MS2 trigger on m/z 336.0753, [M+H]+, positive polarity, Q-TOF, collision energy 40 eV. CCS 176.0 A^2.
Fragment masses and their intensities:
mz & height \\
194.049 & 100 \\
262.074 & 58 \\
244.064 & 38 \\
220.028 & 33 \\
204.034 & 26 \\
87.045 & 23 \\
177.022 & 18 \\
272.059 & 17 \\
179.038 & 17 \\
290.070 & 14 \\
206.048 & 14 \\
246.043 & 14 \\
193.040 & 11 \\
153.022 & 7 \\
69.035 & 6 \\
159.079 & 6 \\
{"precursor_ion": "C15H15ClN3O4+", "fragments": "262.074 C13H13ClN3O+, 244.064 C13H11ClN3+, 220.028 C10H7ClN3O+, 204.034 C10H7ClN3+, 194.049 C9H9ClN3+", "formula": "C15H14ClN3O4", "rdbe": "10", "smiles": "O=C(O)C1CCC(C(=O)Nc2ccn(-c3ccc(Cl)cc3)n2)O1"}
